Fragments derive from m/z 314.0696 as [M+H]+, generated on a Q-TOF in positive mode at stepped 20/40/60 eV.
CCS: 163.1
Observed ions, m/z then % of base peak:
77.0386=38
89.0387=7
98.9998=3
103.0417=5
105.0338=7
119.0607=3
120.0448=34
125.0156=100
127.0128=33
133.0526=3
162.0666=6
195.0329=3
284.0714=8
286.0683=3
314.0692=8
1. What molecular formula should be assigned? C16H12ClN3O2
2. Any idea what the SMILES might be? O=C(Cc1ccc(Cl)cc1)Nc1nonc1-c1ccccc1
